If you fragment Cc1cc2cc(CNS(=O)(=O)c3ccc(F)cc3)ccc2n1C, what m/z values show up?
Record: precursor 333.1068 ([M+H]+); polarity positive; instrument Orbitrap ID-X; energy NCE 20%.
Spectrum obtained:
Dominant (30-100%) | 146.0959 [C10H12N+] 158.0960 [C11H12N+] 333.1066 [C17H18FN2O2S+]
Intermediate (5-30%) | 158.9908 [C6H4FO2S+] 188.0173 [C7H7FNO2S+]
